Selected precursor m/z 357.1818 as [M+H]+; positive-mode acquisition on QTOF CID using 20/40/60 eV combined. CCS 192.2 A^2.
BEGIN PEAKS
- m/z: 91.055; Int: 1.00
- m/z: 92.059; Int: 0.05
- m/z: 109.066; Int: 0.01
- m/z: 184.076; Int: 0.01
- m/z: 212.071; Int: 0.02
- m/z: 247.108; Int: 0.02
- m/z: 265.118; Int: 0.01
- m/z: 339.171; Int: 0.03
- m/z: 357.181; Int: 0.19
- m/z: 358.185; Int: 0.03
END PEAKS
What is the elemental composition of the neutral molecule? C20H24N2O4. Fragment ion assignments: 339.171 C20H23N2O3+, 91.055 C7H7+. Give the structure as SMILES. c1ccccc1COc1cc(C(=O)NCC2(CO)CCOCC2)ccn1.
